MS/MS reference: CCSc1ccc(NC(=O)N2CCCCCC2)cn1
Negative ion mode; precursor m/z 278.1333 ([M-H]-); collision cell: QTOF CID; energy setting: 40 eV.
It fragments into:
msms = [(135.0020, 35, "C6H3N2S-"), (150.9967, 62, "C6H3N2OS-"), (163.0336, 41, "C8H7N2S-"), (177.0490, 34), (205.0805, 100), (206.0398, 13, "C9H8N3OS-"), (220.0548, 11, "C10H10N3OS-"), (249.0945, 11, "C12H15N3OS-")]
Ion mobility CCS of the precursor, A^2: 173.0
